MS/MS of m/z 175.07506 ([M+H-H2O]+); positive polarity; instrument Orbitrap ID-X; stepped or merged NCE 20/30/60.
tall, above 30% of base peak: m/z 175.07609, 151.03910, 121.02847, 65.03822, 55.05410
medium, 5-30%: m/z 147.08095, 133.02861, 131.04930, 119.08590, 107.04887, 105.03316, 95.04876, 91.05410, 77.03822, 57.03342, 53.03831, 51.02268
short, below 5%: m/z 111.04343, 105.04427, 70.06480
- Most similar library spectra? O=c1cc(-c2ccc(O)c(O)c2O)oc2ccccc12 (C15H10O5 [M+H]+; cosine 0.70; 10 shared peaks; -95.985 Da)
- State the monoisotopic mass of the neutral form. 192.0786
- Anyone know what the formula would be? C11H12O3
- Product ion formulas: 121.02847 C7H5O2+; 65.03822 C5H5+; 55.05410 C4H7+
- Proper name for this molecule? 2-cyclobutoxybenzoic acid
- Give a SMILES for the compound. O=C(O)c1ccccc1OC1CCC1
